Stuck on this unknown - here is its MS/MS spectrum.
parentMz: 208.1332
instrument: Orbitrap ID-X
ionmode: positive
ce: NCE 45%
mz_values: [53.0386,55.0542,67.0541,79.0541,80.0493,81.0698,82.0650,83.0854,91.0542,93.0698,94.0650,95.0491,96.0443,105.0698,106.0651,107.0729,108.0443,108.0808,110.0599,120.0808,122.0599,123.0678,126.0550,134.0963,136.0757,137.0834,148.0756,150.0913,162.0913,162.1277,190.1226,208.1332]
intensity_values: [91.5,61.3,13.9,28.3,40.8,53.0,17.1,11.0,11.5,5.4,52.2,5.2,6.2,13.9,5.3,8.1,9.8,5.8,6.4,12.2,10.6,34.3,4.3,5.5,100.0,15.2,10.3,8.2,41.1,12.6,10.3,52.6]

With [M+H]+ as the ion type, we get M = 208.1332 - 1.0073 = 207.1259.
The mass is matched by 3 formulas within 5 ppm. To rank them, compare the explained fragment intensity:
C12H17NO2 0.0 ppm, 100%
C5H17N7S -3.3 ppm, 26%
C7H18ClN5 +4.1 ppm, 10%
Peak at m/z 136.0757: consistent with C8H10NO+ from C12H17NO2, impossible for C5H17N7S.
The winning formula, C12H17NO2, shows a 0.0 ppm deviation and RDBE 5.
Key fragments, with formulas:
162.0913 C10H12NO+, loss of C2H6O
136.0757 C8H10NO+, loss of C4H8O
94.0650 C6H8N+, loss of C6H10O2
81.0698 C6H9+, loss of C6H9NO2
80.0493 C5H6N+, loss of C7H12O2
55.0542 C4H7+, loss of C8H11NO2
53.0386 C4H5+, loss of C8H13NO2
How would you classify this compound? Hydropyridines
Identification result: Ciclopirox (C12H17NO2) with SMILES Cc1cc(C2CCCCC2)n(O)c(=O)c1.
Closely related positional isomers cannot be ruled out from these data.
